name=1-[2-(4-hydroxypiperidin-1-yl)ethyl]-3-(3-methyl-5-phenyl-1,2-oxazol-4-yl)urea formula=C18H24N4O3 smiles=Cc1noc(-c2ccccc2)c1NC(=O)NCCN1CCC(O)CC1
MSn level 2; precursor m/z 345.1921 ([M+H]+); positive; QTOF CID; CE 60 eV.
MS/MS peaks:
[77.0400: 22 "C6H5+", 104.0507: 45, 105.0343: 34, 105.0707: 24, 128.1078: 13 "C7H14NO+", 130.0659: 9 "C9H8N+", 132.0450: 100, 175.0876: 29 "C10H11N2O+"]
CCS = 185.2
